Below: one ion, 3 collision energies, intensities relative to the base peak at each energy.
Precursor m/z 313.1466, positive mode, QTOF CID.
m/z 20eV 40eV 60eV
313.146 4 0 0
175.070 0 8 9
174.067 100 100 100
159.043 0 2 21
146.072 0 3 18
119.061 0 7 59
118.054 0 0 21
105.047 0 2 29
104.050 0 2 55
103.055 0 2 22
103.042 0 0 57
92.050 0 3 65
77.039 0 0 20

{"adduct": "[M+H]+", "formula": "C17H17FN4O", "smiles": "c1(C(=O)NCCc2ccccc2F)cnn(C)c1-n1cccc1"}
